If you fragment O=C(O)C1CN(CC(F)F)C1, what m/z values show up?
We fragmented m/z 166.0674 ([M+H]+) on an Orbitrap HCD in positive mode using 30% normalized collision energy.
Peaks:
41.038(0.03), 55.018(0.52), 73.028(0.04), 74.040(0.08), 80.030(0.02), 92.030(0.02), 94.046(1.00), 120.062(0.02),
122.078(0.09), 166.068(0.10)
